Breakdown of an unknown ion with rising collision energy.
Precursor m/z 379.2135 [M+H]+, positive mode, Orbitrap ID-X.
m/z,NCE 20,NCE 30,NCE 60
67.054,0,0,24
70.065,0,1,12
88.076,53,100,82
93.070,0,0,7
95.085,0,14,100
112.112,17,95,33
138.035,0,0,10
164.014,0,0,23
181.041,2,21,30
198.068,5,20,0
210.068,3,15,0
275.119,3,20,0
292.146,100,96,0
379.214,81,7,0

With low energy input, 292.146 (C15H19FN3O2+) is the prominent product ion; with high energy input, 95.085 (C7H11+) is.
Question: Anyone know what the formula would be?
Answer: C19H27FN4O3
Question: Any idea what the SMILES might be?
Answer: NC(=O)c1ccc(F)c(NC(=O)NCC2(N3CCOCC3)CCCCC2)c1
